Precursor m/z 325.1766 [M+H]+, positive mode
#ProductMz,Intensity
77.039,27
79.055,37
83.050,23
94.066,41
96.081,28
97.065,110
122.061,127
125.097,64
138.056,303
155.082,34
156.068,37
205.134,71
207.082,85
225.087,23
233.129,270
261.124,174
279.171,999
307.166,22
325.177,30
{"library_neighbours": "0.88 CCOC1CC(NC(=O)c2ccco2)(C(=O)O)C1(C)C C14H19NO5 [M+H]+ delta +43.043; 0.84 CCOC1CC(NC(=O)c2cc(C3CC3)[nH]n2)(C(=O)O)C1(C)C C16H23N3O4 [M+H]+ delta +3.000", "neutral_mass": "324.1685", "formula": "C16H24N2O5", "precursor_ion": "C16H25N2O5+", "fragments": "279.171 C15H23N2O3+; 261.124 C14H17N2O3+; 233.129 C13H17N2O2+; 205.134 C12H17N2O+; 138.056 C7H8NO2+; 125.097 C8H13O+; 122.061 C7H8NO+; 97.065 C6H9O+", "groups": "carboxylic acid, amide", "name": "3-ethoxy-2,2-dimethyl-1-[5-(propan-2-yl)-1,2-oxazole-3-amido]cyclobutane-1-carboxylic acid", "smiles": "CCOC1CC(NC(=O)c2cc(C(C)C)on2)(C(=O)O)C1(C)C", "instrument": "Bruker timsTOF Pro 2", "collision_energy": "stepped 20/40/60 eV", "ccs": "178.4"}
